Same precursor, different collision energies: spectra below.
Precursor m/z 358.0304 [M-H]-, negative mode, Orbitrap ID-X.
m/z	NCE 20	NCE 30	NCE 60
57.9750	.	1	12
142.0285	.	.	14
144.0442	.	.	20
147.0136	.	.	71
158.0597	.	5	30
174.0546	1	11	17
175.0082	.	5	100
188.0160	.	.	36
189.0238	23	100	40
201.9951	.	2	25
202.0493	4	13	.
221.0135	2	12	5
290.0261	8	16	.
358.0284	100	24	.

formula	C18H14ClNO3S
smiles	COC(=O)C1C(=O)c2ccccc2N=C1SCc1ccccc1Cl
